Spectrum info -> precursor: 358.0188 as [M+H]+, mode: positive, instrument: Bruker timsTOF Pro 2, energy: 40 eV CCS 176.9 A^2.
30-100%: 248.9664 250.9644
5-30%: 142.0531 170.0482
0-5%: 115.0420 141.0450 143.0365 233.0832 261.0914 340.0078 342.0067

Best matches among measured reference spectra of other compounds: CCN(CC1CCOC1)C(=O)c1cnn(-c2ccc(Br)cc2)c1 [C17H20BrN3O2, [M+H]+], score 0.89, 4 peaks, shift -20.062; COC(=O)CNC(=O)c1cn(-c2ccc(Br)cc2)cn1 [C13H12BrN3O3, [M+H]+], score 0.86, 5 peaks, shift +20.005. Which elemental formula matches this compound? C16H12BrN3O2. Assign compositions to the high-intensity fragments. 340.0078 C16H11BrN3O+; 248.9664 C10H6BrN2O+; 170.0482 C10H6N2O+; 142.0531 C9H6N2+. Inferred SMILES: c1cn(-c2cccc(Br)c2)nc1C(=O)Nc1ccccc1O.
